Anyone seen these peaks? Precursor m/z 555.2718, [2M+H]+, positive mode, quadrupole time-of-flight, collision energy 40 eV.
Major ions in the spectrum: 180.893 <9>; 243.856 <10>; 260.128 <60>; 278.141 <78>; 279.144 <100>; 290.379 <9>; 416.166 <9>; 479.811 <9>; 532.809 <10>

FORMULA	C15H19NO4
GROUPS	carboxylic acid; amide; methoxy; benzene ring; piperidine
SMILES	COCc1ccc(C(=O)N2CCCC(C(=O)O)C2)cc1
